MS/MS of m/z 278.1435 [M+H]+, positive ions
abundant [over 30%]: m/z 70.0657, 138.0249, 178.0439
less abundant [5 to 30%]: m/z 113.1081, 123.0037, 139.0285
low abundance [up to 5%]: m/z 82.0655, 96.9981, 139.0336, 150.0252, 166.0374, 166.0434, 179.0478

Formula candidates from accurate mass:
C7H18F3N5O3 (+0.2 ppm), C13H19N5S (+0.4 ppm), C11H21FN3O2P (+2.5 ppm); 12 CHNOPSFCl formulas within 10 ppm
Molecular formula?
C13H19N5S
Determine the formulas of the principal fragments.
178.0439 C8H8N3S+, 138.0249 C6H6N2S+, 70.0657 C4H8N+
Proposed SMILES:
N1(Cc2nc(-c3cnn(C)c3)cs2)CCC(N)CC1
Instrument:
Bruker timsTOF Pro 2
Which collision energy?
40 eV
CCS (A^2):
168.4
